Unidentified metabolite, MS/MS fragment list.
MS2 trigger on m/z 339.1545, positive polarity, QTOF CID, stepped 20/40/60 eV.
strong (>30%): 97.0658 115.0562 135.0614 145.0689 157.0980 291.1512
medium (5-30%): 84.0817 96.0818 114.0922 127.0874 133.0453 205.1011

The [M+H]+ assignment implies a neutral mass of 339.1545 - 1.0073 = 338.1472 Da.
53 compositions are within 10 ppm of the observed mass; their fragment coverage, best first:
C17H23FN2O2S +2.4 ppm, 100%
C10H20F2N8OS +6.9 ppm, 85%
C14H27FN2O2S2 -7.6 ppm, 76%
C12H26N4O3S2 +7.7 ppm, 70%
C14H24F2N2O3S -1.0 ppm, 66%
Assigned: C17H23FN2O2S; ppm error +2.4; rings + double bonds 7.
Which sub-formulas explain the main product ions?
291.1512 C16H20FN2O2+, loss of methanethiol (CH4S)
157.0980 C7H13N2O2+, loss of C10H11FS
145.0689 C7H13OS+, loss of C10H11FN2O
135.0614 C9H8F+, loss of C8H16N2O2S
97.0658 C6H9O+, loss of C11H15FN2OS
Likely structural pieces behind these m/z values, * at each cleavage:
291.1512 *C1(CNC(=O)NC2CCc3ccc(F)cc32)CCOCC1
157.0980 *NC(=O)NCC1(*)CCOCC1
145.0689 *CC1(SC)CCOCC1
135.0614 *C1CCc2ccc(F)cc21
What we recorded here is 3-(6-fluoro-2,3-dihydro-1H-inden-1-yl)-1-{[4-(methylsulfanyl)oxan-4-yl]methyl}urea, with formula C17H23FN2O2S and SMILES CSC1(CNC(=O)NC2CCc3ccc(F)cc32)CCOCC1.
